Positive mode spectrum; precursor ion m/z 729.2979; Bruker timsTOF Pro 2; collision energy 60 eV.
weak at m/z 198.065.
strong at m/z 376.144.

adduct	[2M+Na]+
formula	C20H20FN3O2
groups	amide, benzene ring, pyridine, imidazole, aryl fluoride
smiles	c1cc(F)cc(C2(NC(=O)c3nc(C)n4ccccc34)CCOCC2)c1
